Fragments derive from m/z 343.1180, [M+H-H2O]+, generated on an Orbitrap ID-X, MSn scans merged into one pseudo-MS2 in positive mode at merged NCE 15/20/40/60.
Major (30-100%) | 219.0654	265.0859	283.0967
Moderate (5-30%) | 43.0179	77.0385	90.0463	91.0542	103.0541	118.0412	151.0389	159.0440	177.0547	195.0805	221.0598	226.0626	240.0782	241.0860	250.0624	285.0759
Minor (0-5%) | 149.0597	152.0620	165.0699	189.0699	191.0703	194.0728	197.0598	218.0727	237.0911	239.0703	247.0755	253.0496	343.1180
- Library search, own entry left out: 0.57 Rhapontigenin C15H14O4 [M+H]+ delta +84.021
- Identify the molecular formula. C19H20O7
- What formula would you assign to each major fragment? 283.0967 C17H15O4+, 265.0859 C17H13O3+, 219.0654 C12H11O4+
- Substructures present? ester; ketone; phenol; alcohol; methoxy; benzene ring
- Elucidated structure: COC(=O)C1C(CC(C)=O)C=CC(O)C12Oc1cc(C)cc(O)c1C2=O
